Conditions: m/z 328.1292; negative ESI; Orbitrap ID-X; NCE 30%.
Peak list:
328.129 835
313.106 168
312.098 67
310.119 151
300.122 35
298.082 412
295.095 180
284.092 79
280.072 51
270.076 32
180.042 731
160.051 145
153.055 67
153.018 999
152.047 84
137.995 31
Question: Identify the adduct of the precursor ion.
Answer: [M-H]-
Question: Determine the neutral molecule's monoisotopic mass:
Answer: 329.1376
Question: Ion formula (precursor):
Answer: C17H18N3O4-
Question: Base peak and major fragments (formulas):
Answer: 313.106 C16H15N3O4-; 310.119 C17H16N3O3-; 298.082 C15H12N3O4-; 295.095 C16H13N3O3-; 160.051 C8H6N3O-
Question: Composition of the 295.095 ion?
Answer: C16H13N3O3-
Question: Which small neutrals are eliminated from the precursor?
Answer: CH3 (a methyl radical) to 313.106; H2O (water) to 310.119
Question: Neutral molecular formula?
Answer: C17H19N3O4
Question: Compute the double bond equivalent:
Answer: 10
Question: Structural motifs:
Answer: amide; methoxy; benzene ring; pyridine
Question: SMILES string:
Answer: COc1cc(C(=O)NN=C(C)c2cccnc2)cc(OC)c1OC
